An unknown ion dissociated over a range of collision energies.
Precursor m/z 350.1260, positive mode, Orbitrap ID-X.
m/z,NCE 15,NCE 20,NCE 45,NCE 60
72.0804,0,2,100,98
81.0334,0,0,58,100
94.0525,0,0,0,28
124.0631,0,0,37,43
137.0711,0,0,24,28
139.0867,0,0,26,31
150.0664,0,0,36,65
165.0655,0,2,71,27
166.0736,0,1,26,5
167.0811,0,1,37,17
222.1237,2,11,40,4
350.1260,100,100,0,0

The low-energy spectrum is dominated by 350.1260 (C17H21ClN3O3+), the high-energy spectrum by 81.0334 (C5H5O+).
adduct: [M+H]+
fragments: 222.1237 C11H16N3O2+; 167.0811 C8H11N2O2+; 165.0655 C8H9N2O2+; 150.0664 C7H8N3O+; 139.0867 C7H11N2O+; 137.0711 C7H9N2O+; 94.0525 C5H6N2+; 81.0334 C5H5O+
formula: C17H20ClN3O3
smiles: Cc1nnc(C23COCC2CN(CCOc2ccc(Cl)cc2)C3)o1
